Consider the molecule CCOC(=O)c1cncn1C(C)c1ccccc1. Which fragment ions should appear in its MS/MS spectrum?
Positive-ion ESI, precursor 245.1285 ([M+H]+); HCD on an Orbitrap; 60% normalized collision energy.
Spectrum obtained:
Peak: 113.0344 / 100.0, Peak: 105.0698 / 39.3, Peak: 95.0239 / 21.5
Peak: 79.0541 / 5.6, Peak: 103.0542 / 4.2, Peak: 68.0129 / 2.1
